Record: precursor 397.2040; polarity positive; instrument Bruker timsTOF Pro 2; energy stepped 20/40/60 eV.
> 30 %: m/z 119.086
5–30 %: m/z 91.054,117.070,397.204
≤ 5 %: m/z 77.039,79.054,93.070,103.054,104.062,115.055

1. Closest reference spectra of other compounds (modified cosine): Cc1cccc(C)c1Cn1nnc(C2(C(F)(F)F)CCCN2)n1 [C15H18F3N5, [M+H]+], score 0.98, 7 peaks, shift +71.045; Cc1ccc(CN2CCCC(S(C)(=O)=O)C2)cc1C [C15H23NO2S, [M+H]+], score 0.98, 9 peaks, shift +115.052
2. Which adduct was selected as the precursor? [M+H]+
3. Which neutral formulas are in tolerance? C22H25FN4O2 (+1.4 ppm), C17H26ClFN8 (+3.6 ppm), C22H30F2O2S (+8.2 ppm), C19H26F6N2 (-8.3 ppm); 80 CHNOPSFCl formulas within 10 ppm
4. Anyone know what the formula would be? C22H25FN4O2
5. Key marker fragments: 91.054 = benzyl/tropylium
6. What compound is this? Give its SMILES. CCc1ccc(Cn2nnc(C(=O)NCCc3ccc(F)c(OC)c3)c2C)cc1
7. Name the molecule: 1-[(4-ethylphenyl)methyl]-N-[2-(4-fluoro-3-methoxyphenyl)ethyl]-5-methyl-1H-1,2,3-triazole-4-carboxamide
